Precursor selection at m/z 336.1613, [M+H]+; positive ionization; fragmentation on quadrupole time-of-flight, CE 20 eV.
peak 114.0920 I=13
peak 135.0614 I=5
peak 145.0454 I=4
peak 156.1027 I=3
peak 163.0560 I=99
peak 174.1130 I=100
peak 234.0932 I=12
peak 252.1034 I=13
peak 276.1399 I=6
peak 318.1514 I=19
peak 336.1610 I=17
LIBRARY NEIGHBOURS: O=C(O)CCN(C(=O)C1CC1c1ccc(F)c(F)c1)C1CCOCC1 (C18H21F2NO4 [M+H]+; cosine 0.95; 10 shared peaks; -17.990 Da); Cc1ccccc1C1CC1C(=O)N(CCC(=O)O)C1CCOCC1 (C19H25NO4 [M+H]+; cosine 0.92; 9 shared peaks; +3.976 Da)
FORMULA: C18H22FNO4
SMILES: C1COCCC1N(CCC(=O)O)C(=O)C1CC1c1cccc(F)c1
NAME: 3-{1-[2-(3-fluorophenyl)cyclopropyl]-N-(oxan-4-yl)formamido}propanoic acid
